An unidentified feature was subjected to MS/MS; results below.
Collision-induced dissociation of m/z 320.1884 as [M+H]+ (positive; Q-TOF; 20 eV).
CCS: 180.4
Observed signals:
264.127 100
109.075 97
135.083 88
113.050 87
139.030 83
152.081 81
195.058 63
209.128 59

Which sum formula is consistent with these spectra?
C16H22FN5O
Structure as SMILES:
Fc1cnccc1NC(=O)NC(C)c1cn(C(C)(C)C)nc1C
